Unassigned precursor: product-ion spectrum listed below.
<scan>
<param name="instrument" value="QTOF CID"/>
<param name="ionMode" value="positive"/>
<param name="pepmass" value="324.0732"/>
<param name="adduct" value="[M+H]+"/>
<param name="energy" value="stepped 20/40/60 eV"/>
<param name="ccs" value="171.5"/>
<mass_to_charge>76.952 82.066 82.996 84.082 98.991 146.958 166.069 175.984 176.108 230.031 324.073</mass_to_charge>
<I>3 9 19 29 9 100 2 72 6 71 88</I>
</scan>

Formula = C15H17NO3S2
Groups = sulfonamide, benzene ring, piperidine, thiophene
Smiles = O=S(=O)(c1ccsc1)N1CCC(Oc2ccccc2)CC1
